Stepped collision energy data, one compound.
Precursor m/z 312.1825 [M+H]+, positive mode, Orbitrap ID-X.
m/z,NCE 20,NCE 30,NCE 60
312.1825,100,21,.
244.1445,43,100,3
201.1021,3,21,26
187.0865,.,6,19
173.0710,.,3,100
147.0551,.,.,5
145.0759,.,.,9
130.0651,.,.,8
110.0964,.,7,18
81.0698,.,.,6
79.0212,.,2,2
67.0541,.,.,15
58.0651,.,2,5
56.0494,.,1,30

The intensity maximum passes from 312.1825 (C17H22N5O+) at low energy to 173.0710 (C10H9N2O+) at high energy.
Question: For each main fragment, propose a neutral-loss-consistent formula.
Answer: 244.1445 C14H18N3O+; 201.1021 C12H13N2O+; 187.0865 C11H11N2O+; 173.0710 C10H9N2O+; 110.0964 C7H12N+; 67.0541 C5H7+; 56.0494 C3H6N+
Question: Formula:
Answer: C17H21N5O
Question: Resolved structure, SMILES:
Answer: O=c1[nH]c2ccccc2n1C1CCN(CCn2cccn2)CC1
